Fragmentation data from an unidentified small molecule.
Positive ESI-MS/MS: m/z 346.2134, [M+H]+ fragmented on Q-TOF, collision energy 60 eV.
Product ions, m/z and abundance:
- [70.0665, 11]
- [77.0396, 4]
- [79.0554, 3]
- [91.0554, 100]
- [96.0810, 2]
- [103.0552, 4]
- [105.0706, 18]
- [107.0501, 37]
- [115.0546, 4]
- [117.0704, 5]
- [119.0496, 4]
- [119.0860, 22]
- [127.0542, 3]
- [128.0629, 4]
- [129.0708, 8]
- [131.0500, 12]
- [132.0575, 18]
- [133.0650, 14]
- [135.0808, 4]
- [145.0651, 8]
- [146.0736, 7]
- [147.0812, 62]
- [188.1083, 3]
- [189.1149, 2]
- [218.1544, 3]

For [M+H]+ the neutral molecule weighs 346.2134 - 1.0073 = 345.2061.
Of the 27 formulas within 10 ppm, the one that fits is C19H27N3O3 (+2.6 ppm, RDBE 8).
Main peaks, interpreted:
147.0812 C10H11O+, loss of C9H17N3O2
133.0650 C9H9O+, loss of C10H19N3O2
132.0575 C7H6N3+, loss of C12H22O3
131.0500 C9H7O+, loss of C10H21N3O2
119.0860 C9H11+, loss of C10H17N3O3
107.0501 C7H7O+, loss of C12H21N3O2
105.0706 C8H9+, loss of C11H19N3O3
91.0554 C7H7+, loss of C12H21N3O3; benzyl/tropylium
70.0665 C4H8N+, loss of C15H20N2O3
Which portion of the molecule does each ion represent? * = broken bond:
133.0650 *C(*)c1ccccc1OCC
131.0500 *C(*)c1ccccc1OCC
107.0501 *COc1ccccc1*
Final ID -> C(C)Oc1ccccc1C1CCN(CC(=O)N2CCNC(=O)C2)CC1 | C19H27N3O3
